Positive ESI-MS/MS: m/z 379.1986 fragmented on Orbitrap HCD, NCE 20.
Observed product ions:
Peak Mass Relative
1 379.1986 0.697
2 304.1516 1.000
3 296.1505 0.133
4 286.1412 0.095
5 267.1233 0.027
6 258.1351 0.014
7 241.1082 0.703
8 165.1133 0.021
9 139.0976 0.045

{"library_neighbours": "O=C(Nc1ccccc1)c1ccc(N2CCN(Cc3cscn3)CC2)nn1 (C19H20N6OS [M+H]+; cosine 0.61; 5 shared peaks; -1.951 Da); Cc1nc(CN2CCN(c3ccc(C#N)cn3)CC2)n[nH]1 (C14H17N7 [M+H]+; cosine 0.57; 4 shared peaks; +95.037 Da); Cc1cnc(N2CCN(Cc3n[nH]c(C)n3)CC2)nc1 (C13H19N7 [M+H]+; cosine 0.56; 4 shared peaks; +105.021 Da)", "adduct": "[M+H]+", "formula": "C19H22N8O", "rdbe": "13", "smiles": "Cc1nc(CN2CCN(c3ccc(C(=O)Nc4ccccc4)nn3)CC2)n[nH]1"}
